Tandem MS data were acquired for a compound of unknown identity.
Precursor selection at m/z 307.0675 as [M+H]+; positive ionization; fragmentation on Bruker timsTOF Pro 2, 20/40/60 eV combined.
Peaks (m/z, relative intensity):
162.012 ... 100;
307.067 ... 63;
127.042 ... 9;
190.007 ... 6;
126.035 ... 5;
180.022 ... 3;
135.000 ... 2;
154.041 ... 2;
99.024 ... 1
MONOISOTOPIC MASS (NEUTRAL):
306.0594
Which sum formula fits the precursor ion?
C15H16ClN2OS+
Base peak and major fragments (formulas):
190.007 C10H5ClNO+; 162.012 C9H5ClN+; 127.042 C9H5N+
Annotate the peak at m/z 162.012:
C9H5ClN+
What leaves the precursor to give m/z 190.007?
C5H11NS
Assigned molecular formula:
C15H15ClN2OS
Number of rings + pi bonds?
9
Which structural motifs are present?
amide, thioether, benzene ring, pyridine, aryl chloride
Proposed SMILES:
c12ccc(Cl)cc1nc(C(=O)N1CCCSCC1)cc2
